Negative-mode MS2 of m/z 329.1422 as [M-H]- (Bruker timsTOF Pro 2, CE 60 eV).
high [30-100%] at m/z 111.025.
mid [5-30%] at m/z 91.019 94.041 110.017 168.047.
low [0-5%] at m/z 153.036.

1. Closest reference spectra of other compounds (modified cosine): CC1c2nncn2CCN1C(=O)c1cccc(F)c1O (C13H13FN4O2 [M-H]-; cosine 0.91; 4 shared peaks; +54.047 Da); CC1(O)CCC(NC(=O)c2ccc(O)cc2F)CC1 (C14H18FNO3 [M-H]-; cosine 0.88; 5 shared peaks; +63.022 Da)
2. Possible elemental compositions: C17H19FN4O2 (+0.8 ppm), C10H19FN10S (-1.3 ppm), C9H24ClFN8S (-6.8 ppm); 49 CHNOPSFCl formulas within 10 ppm
3. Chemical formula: C17H19FN4O2
4. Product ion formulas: 168.047 C8H7FNO2-, 111.025 C6H4FO-, 94.041 C4H4N3-, 91.019 C6H3O-
5. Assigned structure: CN(C(=O)c1cc(F)ccc1O)C1CCCN(c2cccnn2)C1
6. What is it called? 5-fluoro-2-hydroxy-N-methyl-N-[1-(pyridazin-3-yl)piperidin-3-yl]benzamide
